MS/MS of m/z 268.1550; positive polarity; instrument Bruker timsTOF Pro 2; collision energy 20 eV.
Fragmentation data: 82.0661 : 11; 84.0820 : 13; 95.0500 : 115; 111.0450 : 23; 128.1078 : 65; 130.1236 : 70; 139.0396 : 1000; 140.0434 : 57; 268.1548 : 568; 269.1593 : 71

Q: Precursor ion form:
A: [M+H]+
Q: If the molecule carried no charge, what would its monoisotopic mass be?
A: 267.1471
Q: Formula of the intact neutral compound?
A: C14H21NO4
Q: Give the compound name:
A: 5-{[3-(ethoxymethyl)pyrrolidin-1-yl]methyl}-3-methylfuran-2-carboxylic acid
Q: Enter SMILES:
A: O=C(O)c1oc(CN2CCC(COCC)C2)cc1C
